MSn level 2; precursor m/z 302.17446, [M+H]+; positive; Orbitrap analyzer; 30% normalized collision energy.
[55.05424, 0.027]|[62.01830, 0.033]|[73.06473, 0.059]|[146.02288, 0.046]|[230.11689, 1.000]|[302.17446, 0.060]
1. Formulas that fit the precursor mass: C8H21F2N7O3 (-0.7 ppm), C13H24ClN5O (+0.8 ppm), C18H23NO3 (-2.0 ppm), C9H25FN5O3P (-2.4 ppm); 10 CHNOPSFCl formulas within 5 ppm
2. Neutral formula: C13H24ClN5O
3. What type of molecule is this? Triazines / Aminotriazines
4. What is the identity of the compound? 2-{[4-chloro-6-(hexylamino)-1,3,5-triazin-2-yl]amino}-2-methyl-1-propanol
5. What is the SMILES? C(C)CCCCNc1nc(Cl)nc(NC(C)(C)CO)n1
